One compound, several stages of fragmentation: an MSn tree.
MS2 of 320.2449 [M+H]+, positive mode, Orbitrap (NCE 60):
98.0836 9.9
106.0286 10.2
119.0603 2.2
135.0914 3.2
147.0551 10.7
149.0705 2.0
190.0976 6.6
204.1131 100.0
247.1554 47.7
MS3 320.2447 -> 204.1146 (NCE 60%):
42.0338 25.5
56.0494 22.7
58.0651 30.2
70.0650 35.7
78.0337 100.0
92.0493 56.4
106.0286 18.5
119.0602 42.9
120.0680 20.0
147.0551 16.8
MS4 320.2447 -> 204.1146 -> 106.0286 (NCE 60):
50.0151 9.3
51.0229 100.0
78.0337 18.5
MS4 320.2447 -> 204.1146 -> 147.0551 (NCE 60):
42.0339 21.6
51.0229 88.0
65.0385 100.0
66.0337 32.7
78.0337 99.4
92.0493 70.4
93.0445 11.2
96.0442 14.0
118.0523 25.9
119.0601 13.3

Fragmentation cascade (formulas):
C17H30N5O+ -(C6H16N2)-> C11H14N3O+ -(C5H10N2)-> C6H4NO+
C17H30N5O+ -(C6H16N2)-> C11H14N3O+ -(C3H7N)-> C8H7N2O+
formula	C17H29N5O
smiles	CCN(CC)CCNC(=O)c1ccc(N2CCN(C)CC2)nc1
